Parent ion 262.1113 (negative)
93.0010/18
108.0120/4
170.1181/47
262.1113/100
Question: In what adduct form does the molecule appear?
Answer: [M-H]-
Question: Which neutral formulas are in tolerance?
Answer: C12H14FN5O (+1.3 ppm), C11H21NO4S (-2.1 ppm), C9H15F2N5O2 (-3.1 ppm), C10H19FN3O2P (-5.0 ppm); 6 CHNOPSFCl formulas within 5 ppm
Question: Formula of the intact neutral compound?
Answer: C11H21NO4S
Question: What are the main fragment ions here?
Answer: 170.1181 C9H16NO2-, 108.0120 C2H6NO2S-, 93.0010 C2H5O2S-
Question: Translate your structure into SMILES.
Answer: C(C1CCCCC1)C(NS(=O)(=O)CC)C(=O)O
Question: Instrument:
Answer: Orbitrap ID-X
Question: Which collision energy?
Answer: NCE 20
